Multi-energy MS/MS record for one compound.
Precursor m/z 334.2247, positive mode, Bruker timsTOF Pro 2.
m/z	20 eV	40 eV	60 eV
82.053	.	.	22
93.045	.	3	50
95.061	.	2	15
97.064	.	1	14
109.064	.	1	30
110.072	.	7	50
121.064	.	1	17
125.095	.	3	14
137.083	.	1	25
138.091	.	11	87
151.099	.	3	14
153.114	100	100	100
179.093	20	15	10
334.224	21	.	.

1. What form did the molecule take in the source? [M+H]+
2. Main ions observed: 179.093 C8H11N4O+, 153.114 C7H13N4+, 151.099 C7H11N4+, 138.091 C8H12NO+, 137.083 C6H9N4+, 125.095 C8H13O+, 121.064 C8H9O+, 110.072 C5H8N3+
3. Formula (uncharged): C17H27N5O2
4. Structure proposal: C1CC1C(NC(=O)Nc1cc(C)nnc1N(C)C)C1CCCCO1
